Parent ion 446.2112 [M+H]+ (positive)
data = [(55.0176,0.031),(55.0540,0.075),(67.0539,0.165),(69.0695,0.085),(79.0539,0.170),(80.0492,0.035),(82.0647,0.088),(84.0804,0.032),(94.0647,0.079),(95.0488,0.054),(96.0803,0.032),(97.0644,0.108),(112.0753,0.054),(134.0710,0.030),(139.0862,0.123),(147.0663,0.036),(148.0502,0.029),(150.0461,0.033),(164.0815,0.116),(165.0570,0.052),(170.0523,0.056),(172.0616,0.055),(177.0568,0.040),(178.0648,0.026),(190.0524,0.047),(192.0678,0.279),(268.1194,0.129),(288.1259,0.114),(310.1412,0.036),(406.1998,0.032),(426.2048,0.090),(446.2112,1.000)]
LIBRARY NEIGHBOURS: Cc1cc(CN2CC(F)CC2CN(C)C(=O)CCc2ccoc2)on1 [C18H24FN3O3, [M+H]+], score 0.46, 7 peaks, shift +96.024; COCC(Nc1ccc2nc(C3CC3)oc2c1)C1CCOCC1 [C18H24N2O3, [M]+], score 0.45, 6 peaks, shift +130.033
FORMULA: C21H25F2N7O2
PRECURSOR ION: C21H26F2N7O2+
SMILES: Nc1cc(C(F)F)c(-c2nc(N3C4CCC3COC4)nc(N3C4CCC3COC4)n2)cn1
INSTRUMENT: Orbitrap ID-X
COLLISION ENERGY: NCE 20/60/75 merged
